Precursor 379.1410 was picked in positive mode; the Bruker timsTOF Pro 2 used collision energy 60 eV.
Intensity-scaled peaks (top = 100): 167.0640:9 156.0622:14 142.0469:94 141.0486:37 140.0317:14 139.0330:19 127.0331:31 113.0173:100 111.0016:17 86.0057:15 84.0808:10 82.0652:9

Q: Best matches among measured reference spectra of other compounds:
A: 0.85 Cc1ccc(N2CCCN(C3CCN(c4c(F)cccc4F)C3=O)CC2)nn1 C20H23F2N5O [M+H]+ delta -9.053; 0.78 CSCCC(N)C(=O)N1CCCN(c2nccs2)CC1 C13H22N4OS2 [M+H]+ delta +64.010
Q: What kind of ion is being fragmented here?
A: [M+H]+
Q: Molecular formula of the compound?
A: C18H20F2N4OS
Q: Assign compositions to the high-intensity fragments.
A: 142.0469 C7H6F2N+; 141.0486 C6H9N2S+; 113.0173 C4H5N2S+
Q: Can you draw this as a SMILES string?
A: O=C1C(N2CCCN(c3nccs3)CC2)CCN1c1c(F)cccc1F
